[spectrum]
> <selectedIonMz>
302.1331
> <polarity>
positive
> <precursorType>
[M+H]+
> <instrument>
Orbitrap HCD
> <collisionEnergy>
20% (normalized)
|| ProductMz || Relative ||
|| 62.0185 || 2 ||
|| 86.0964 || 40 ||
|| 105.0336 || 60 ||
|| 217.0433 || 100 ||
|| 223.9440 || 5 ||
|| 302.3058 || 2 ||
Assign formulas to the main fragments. 217.0433 C11H9N2OS+, 105.0336 C7H5O+, 86.0964 C5H12N+
Determine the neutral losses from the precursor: C5H11N (piperidine) to 217.0433
Which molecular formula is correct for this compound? C16H19N3OS
Determine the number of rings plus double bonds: 9
Detected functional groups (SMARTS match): amide, tertiary amine, benzene ring, piperidine, thiazole
Proposed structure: O=C(Nc1ncc(CN2CCCCC2)s1)c1ccccc1
